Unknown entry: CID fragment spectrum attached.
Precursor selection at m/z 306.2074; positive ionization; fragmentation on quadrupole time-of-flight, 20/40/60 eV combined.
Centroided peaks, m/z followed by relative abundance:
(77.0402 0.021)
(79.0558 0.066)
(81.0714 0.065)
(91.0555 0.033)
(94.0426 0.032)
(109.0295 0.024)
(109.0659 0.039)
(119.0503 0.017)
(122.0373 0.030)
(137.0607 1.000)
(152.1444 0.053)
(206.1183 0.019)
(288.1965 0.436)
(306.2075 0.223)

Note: [M+H]+ assumed; M = 306.2074 - 1.0073 = 305.2001 Da.
10 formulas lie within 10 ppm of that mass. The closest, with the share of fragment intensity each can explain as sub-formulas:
C11H27N7OS +1.1 ppm, 95%
C18H27NO3 +3.4 ppm, 100%
C13H28ClN5O +6.2 ppm, 90%
C11H24FN7O2 +8.4 ppm, 43%
Top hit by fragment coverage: C18H27NO3 [+3.4 ppm, RDBE 6]
Fragment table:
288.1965 C18H26NO2+, loss of water (H2O)
152.1444 C10H18N+, loss of C8H10O3
137.0607 C8H9O2+, loss of C10H19NO
81.0714 C6H9+, loss of C12H19NO3
79.0558 C6H7+, loss of C12H21NO3
Likely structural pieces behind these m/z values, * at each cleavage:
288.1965 *C1CCCCC1C1CCCN1C(=O)c1ccoc1C(C)C
152.1444 *C1CCCCC1C1CCCN1*
137.0607 *C(=O)c1ccoc1C(C)C
81.0714 *C1CCCCC1*
In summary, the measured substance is OC1CCCCC1C1CCCN1C(=O)c1ccoc1C(C)C, of composition C18H27NO3.
